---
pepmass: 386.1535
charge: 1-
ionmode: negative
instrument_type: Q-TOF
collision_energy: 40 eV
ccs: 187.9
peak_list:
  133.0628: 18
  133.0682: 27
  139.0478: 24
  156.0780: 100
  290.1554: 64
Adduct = [M+HCOO]-
Candidate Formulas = C16H21F2N3O3 (+0.6 ppm), C9H21F2N9OS (-1.4 ppm), C18H28ClNOS (-8.0 ppm); 44 CHNOPSFCl formulas within 10 ppm
Formula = C16H21F2N3O3
Groups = lactam; urea; benzene ring; piperazine
Smiles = CCC(NC(=O)N1CCN(C)C(=O)C1)c1ccccc1OC(F)F
